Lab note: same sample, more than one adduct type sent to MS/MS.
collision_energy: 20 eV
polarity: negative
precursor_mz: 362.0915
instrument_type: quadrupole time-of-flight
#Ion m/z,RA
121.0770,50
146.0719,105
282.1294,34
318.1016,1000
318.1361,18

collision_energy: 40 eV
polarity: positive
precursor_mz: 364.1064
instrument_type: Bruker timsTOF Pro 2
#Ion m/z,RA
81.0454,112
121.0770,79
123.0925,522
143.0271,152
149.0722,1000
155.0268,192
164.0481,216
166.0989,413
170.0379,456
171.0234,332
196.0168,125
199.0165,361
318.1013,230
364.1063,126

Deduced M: 363.0988 from 362.0915 as [M-H]-, 363.0991 from 364.1064 as [M+H]+.
- Suggest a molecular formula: C17H18ClN3O4
- Propose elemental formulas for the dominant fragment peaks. from the [M+H]+ precursor, 318.1013 C16H17ClN3O2+, 199.0165 C9H8ClO3+, 170.0379 C8H9ClNO+, 155.0268 C8H8ClO+, 123.0925 C7H11N2+
- Any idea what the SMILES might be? COc1ccc(C(NC(=O)c2cnn3c2CCCC3)C(=O)O)cc1Cl
